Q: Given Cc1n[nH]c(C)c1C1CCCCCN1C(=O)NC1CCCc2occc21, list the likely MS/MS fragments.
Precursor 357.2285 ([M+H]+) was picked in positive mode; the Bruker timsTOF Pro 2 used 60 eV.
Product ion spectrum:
m/z  RelativeIntensity  Annotation
77.039  40  C6H5+
91.054  38  C7H7+
93.070  27  C7H9+
97.076  13  C5H9N2+
98.097  86  C6H12N+
103.054  39  C8H7+
109.076  27  C6H9N2+
121.065  100  C8H9O+
Collision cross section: 194.2
